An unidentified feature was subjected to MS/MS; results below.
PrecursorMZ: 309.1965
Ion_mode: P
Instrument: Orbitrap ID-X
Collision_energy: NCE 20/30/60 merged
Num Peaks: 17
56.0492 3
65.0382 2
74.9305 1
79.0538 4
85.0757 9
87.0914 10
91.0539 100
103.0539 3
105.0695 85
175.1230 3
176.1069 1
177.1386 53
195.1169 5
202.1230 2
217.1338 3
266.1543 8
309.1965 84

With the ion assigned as [M+H]+, the free molecule has mass 309.1965 - 1.0073 = 308.1892.
A 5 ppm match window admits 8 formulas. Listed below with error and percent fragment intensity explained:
C20H24N2O +1.2 ppm, 100%
C10H22F2N8O +2.5 ppm, 35%
C17H25FN2O2 -2.5 ppm, 98%
C18H29O2P -4.2 ppm, 66%
C19H29ClO -4.8 ppm, 66%
Tie-break: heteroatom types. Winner C20H24N2O (+1.2 ppm, RDBE 10); runner-up C17H25FN2O2 needs more element kinds.
Peak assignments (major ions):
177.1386 C11H17N2+, loss of C9H8O
105.0695 C8H9+, loss of C12H16N2O
91.0539 C7H7+, loss of C13H18N2O; benzyl/tropylium
87.0914 C4H11N2+, loss of C16H14O
85.0757 C4H9N2+, loss of C16H16O
The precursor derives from 1-benzyl-4-(2-phenylpropanoyl)piperazine (C20H24N2O), SMILES CC(C(=O)N1CCN(Cc2ccccc2)CC1)c1ccccc1.
